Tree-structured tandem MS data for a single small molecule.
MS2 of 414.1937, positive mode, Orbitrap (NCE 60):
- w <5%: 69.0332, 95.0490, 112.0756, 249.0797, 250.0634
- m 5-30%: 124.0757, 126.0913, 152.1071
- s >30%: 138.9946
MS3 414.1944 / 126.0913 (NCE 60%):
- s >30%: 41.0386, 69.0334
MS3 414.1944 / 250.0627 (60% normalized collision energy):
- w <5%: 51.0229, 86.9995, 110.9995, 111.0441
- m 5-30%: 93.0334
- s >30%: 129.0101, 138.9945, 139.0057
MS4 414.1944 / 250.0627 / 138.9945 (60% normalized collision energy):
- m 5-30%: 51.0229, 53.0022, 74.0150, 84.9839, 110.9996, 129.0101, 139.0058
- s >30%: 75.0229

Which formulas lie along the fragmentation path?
C23H29ClN3O2+, minus C16H17ClN2O gives C7H12NO+
C23H29ClN3O2+, minus C10H16N2 gives C13H13ClNO2+, minus C6H9NO gives C7H4ClO+
The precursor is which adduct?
[M+H]+
Give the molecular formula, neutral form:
C23H28ClN3O2
Identify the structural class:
Benzene and substituted derivatives / Benzoyl derivatives
Inferred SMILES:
CN(CCCNC(=O)C1CCCN(C(=O)c2cccc(Cl)c2)C1)c1ccccc1
Identity:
1-(3-chlorobenzoyl)-N-{3-[methyl(phenyl)amino]propyl}piperidine-3-carboxamide
